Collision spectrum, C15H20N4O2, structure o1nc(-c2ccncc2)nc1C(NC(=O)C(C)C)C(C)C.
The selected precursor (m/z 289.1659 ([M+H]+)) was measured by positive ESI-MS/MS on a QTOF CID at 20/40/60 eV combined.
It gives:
70.066|3 C4H8N+, 72.081|3 C4H10N+
78.035|3 C5H4N+, 105.045|68 C6H5N2+
115.087|4, 120.056|3 C6H6N3+
121.040|17 C6H5N2O+, 148.051|14 C7H6N3O+
175.062|2 C8H7N4O+, 289.167|100 C15H21N4O2+
